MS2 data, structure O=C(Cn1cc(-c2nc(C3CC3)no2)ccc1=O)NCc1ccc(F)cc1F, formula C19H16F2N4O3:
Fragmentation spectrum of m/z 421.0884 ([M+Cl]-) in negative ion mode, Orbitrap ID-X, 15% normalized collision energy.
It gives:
mz <- c(385.1113, 157.0120, 421.0869, 191.0484, 156.0196, 155.0164)
intensity <- c(100, 33, 24, 16, 8, 7)
label <- c("C19H15F2N4O3-", NA, NA, NA, "C8H2N3O-", NA)
